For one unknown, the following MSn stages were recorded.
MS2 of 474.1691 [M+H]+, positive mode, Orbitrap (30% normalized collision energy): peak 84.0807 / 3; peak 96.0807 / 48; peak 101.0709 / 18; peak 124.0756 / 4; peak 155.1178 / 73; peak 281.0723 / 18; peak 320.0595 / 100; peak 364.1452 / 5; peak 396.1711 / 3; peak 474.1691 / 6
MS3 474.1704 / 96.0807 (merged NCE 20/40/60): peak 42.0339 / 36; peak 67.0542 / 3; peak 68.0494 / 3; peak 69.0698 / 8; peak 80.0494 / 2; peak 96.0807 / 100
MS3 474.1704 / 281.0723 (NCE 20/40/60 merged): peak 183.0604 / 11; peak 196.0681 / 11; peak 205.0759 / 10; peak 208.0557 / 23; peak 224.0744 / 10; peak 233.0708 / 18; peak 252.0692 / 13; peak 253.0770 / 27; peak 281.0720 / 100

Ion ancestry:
C23H26ClFN5O3+, minus C17H16ClFN4O3 gives C6H10N+
C23H26ClFN5O3+, minus C7H16ClN3O gives C16H10FN2O2+
Neutral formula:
C23H25ClFN5O3
State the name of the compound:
Sapitinib
Structure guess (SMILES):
C1(Oc2cc3c(Nc4cccc(Cl)c4F)ncnc3cc2OC)CCN(CC(=O)NC)CC1
